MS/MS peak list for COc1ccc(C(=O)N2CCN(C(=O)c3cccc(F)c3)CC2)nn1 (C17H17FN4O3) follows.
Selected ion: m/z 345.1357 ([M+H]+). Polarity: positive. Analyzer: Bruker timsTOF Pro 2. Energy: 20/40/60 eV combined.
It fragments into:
large (above 30% of base peak): 95.030 123.025 345.136. medium (5-30%): 75.023 137.035. small (below 5%): 74.016 109.040 166.066 180.077 221.104.
CCS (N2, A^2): 177.3
